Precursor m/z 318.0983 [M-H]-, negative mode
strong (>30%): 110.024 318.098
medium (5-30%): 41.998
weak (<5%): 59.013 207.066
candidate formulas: C16H17NO6 (0.0 ppm), C11H24Cl2FN3S (+1.2 ppm), C9H23ClN3O5P (-2.5 ppm), C10H18N5O5P (+3.2 ppm), C13H18FNO7 (-3.6 ppm); 27 CHNOPSFCl formulas within 5 ppm
formula: C16H17NO6
fragments: 207.066 C11H11O4-; 110.024 C5H4NO2-; 59.013 C2H3O2-; 41.998 CNO-
smiles: COc1ccc(C(CC(=O)O)NC(=O)c2ccco2)cc1OC
instrument: Orbitrap ID-X
collision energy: 20% (normalized)
